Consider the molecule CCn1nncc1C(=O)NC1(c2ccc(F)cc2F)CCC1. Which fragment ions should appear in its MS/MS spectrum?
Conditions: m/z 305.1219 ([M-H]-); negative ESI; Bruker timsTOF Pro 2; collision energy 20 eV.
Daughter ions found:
MAJOR, >30%:
285.1163 [C15H14FN4O-]; 257.0851 [C13H10FN4O-]
MODERATE, 5-30%:
163.0570
MINOR, <5%:
305.1218 [C15H15F2N4O-]; 229.0527 [C11H6FN4O-]; 188.0518 [C11H7FNO-]; 93.0211 [C3HN4-]
Collision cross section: 168.4
